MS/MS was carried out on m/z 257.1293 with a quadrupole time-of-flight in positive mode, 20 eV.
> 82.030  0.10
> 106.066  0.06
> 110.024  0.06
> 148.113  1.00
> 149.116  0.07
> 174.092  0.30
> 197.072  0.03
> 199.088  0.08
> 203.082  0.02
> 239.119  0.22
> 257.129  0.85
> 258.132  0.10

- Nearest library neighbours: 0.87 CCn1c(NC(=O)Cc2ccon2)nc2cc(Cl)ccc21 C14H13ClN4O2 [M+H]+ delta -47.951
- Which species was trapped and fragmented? [M+H]+
- From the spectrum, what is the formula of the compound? C15H16N2O2
- Give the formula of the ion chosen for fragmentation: C15H17N2O2+
- Peak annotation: 239.119 C15H15N2O+, 174.092 C11H12NO+, 148.113 C10H14N+
- Molecular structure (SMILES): CC1(C)Cc2ccccc2N1C(=O)Cc1ccon1
- Identify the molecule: 1-(2,2-dimethyl-2,3-dihydro-1H-indol-1-yl)-2-(1,2-oxazol-3-yl)ethan-1-one
